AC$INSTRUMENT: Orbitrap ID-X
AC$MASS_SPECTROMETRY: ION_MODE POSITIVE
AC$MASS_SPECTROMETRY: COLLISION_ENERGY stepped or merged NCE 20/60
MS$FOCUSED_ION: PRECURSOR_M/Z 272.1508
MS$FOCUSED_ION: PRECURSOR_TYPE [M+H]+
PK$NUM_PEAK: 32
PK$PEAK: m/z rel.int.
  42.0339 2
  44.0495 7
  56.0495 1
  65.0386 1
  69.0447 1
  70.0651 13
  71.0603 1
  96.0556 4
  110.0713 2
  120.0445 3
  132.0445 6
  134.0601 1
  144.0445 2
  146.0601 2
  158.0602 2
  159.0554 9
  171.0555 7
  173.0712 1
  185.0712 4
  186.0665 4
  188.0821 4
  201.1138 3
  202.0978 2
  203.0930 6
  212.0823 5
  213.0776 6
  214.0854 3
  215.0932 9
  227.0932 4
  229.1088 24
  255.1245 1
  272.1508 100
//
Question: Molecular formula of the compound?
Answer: C14H17N5O
Question: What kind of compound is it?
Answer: Pyridazines and derivatives
Question: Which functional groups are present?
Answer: phenol, secondary amine, benzene ring, piperazine
Question: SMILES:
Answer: Nc1nnc(-c2ccccc2O)cc1N1CCNCC1
Question: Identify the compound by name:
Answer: SMARCA-BD ligand 1 for Protac
